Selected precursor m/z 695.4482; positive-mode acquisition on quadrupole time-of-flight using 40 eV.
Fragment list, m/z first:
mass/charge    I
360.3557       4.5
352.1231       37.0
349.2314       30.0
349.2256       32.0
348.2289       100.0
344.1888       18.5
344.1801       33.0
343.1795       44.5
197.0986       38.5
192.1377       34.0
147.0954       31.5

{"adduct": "[2M+H]+", "fragments": "348.2289 C19H30N3O3+; 192.1377 C12H18NO+", "formula": "C19H29N3O3", "smiles": "CC(=C)C(C)(C)C(=O)N1CC2C(C1)C2NC(=O)CC(=O)NCC1CC1"}
